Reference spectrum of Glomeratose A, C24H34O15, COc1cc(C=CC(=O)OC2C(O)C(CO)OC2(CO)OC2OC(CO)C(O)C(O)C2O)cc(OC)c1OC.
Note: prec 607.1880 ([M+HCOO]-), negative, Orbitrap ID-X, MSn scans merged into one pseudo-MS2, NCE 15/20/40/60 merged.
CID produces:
MEDIUM (5-30%): 59.0136, 71.0136, 83.0137, 103.0554, 113.0243, 561.1822 | STRONG (30-100%): 237.0763, 323.0975
